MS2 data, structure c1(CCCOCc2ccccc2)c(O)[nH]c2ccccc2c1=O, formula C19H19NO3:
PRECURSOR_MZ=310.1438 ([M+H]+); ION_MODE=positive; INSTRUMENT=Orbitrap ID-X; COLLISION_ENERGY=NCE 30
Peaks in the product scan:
91.0541|53 "C7H7+",
174.0551|16 "C10H8NO2+",
202.0863|100 "C12H12NO2+"
